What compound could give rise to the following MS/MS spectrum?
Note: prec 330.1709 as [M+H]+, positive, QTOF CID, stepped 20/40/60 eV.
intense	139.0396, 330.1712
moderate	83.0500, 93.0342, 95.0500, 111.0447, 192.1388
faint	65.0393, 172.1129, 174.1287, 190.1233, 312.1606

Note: [M+H]+ assumed; M = 330.1709 - 1.0073 = 329.1636 Da.
36 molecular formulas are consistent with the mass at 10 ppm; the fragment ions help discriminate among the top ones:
C12H23N7O2S +0.7 ppm, 100%
C19H23NO4 +2.8 ppm, 100%
C13H24N5O3P +5.9 ppm, 100%
C12H20FN7O3 +7.5 ppm, 100%
Equal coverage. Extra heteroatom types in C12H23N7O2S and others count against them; C19H23NO4 stands (+2.8 ppm, RDBE 9).
Reading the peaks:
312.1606 C19H22NO3+, loss of water (H2O)
192.1388 C12H18NO+, loss of C7H6O3
139.0396 C7H7O3+, loss of C12H17NO
111.0447 C6H7O2+, loss of C13H17NO2
95.0500 C6H7O+, loss of C13H17NO3
93.0342 C6H5O+, loss of C13H19NO3
83.0500 C5H7O+, loss of C14H17NO3
Here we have rac-5-{[(3R,4R)-3-(hydroxymethyl)-4-phenylpiperidin-1-yl]methyl}-3-methylfuran-2-carboxylic acid, C19H23NO4, whose SMILES is Cc1cc(CN2CCC(c3ccccc3)C(CO)C2)oc1C(=O)O.
The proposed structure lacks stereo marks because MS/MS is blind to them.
